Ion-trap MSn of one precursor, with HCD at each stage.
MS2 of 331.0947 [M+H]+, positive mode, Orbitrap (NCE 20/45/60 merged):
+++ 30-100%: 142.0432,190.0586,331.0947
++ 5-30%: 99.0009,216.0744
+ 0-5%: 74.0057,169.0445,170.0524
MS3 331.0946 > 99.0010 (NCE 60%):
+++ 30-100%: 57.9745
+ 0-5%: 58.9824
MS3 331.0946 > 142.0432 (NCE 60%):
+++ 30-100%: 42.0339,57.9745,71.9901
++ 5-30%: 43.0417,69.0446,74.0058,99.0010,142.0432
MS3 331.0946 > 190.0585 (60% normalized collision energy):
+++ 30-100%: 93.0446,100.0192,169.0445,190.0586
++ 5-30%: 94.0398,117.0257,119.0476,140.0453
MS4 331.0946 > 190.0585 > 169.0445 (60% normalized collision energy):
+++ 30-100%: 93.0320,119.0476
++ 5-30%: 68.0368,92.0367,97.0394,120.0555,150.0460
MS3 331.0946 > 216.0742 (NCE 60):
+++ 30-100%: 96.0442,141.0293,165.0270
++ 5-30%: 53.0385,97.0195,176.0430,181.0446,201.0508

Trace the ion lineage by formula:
C12H14F3N6S+ -(C9H11F3N4)-> C3H3N2S+
C12H14F3N6S+ -(C7H6F3N3)-> C5H8N3S+
C12H14F3N6S+ -(C5H7N3S)-> C7H7F3N3+ -(FH2)-> C7H5F2N3+
C12H14F3N6S+ -(C3H5N3S)-> C9H9F3N3+
Elemental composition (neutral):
C12H13F3N6S
Structure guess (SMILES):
Cc1nnc(N2CCN(c3nccc(C(F)(F)F)n3)CC2)s1
